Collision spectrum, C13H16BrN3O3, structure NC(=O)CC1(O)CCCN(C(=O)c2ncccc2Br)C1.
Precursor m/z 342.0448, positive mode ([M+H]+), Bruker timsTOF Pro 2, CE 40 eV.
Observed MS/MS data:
81.072 / 4 <C6H9+>; 95.074 / 3 <C6H9N+>; 96.081 / 3 <C6H10N+>; 123.069 / 6 <C7H9NO+>; 124.077 / 7 <C7H10NO+>; 155.945 / 100 <C5H3BrN+>; 173.956 / 4; 183.940 / 94 <C6H3BrNO+>; 212.967 / 8 <C7H6BrN2O+>; 263.019 / 4 <C12H12BrN2+>; 279.014 / 16 <C12H12BrN2O+>; 307.007 / 4 <C13H12BrN2O2+>
CCS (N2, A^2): 163.4
